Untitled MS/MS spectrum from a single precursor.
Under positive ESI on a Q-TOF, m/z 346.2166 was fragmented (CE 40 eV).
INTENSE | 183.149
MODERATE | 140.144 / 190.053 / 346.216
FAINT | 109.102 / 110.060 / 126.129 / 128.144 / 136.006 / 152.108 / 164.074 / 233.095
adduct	[M+H]+
precursor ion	C16H32N3O3S+
fragments	190.053 C7H12NO3S+, 183.149 C10H19N2O+, 140.144 C9H18N+, 128.144 C8H18N+, 109.102 C8H13+
formula	C16H31N3O3S
smiles	CC1(C)CCCN(C)C1CNC(=O)N1CCS(=O)(=O)CC(C)C1
name	6-methyl-1,1-dioxo-N-[(1,3,3-trimethylpiperidin-2-yl)methyl]-1lambda6,4-thiazepane-4-carboxamide
